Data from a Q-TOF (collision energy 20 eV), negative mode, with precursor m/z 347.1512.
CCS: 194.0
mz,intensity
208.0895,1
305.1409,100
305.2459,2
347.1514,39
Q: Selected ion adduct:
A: [M-H]-
Q: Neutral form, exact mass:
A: 348.1586
Q: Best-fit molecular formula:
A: C20H20N4O2
Q: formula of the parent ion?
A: C20H19N4O2-
Q: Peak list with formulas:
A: 305.1409 C18H17N4O-
Q: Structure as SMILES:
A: CC(=O)N1CCCC1C(=O)Nc1ccc(-n2ncc3ccccc32)cc1
